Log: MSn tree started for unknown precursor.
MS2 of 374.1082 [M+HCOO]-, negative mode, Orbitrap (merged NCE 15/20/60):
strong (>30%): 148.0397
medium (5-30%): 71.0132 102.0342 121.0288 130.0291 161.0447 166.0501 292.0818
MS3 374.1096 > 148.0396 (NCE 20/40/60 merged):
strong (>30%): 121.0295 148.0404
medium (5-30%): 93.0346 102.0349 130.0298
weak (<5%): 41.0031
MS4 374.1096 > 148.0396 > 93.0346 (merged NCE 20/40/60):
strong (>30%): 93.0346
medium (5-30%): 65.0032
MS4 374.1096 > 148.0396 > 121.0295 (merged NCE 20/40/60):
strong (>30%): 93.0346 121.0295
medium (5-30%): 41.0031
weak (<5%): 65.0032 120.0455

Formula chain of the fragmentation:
C15H20NO10- -(C7H14O8)-> C8H6NO2- -(C2HNO)-> C6H5O-
C15H20NO10- -(C7H14O8)-> C8H6NO2- -(CHN)-> C7H5O2-
FORMULA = C14H19NO8
CLASS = Organic oxygen compounds / Organooxygen compounds
NAME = Lithospermoside
SMILES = N#CC=C1C=CC(O)C(O)C1OC1OC(CO)C(O)C(O)C1O
